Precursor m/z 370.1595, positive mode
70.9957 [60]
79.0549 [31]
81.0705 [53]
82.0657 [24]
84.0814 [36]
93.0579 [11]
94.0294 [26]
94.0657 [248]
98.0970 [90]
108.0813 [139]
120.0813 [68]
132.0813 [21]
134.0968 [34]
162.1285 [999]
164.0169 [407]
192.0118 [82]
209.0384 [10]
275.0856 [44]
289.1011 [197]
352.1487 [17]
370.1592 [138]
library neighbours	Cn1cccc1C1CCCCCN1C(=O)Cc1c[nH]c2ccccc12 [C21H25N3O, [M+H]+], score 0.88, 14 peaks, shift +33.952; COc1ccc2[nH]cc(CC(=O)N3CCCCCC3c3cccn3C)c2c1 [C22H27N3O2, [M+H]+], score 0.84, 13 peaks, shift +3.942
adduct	[M+H]+
neutral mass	369.1511
formula	C20H23N3O2S
fragments	289.1011 C15H17N2O2S+; 192.0118 C9H6NO2S+; 164.0169 C8H6NOS+; 162.1285 C11H16N+; 120.0813 C8H10N+; 108.0813 C7H10N+; 98.0970 C6H12N+; 94.0657 C6H8N+
smiles	C1CCCCC(c2cccn2C)N1C(=O)Cc1csc(-c2ccoc2)n1
instrument	Bruker timsTOF Pro 2
collision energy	20/40/60 eV combined
ccs	187.3
